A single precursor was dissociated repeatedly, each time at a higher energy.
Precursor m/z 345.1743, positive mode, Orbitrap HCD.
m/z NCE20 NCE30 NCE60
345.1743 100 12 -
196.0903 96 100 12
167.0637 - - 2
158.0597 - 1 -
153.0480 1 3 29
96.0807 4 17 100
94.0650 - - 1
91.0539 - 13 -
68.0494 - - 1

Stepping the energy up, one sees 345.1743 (C18H25N4OS+) lose its lead to 96.0807 (C6H10N+).
Precursor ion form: [M+H]+
Exercise: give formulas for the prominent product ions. 196.0903 C9H14N3S+, 153.0480 C7H9N2S+, 96.0807 C6H10N+, 91.0539 C7H7+
Give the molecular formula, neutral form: C18H24N4OS
Top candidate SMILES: Cc1nnc(C2CCN(CC(=O)Nc3ccc(C)c(C)c3)CC2)s1
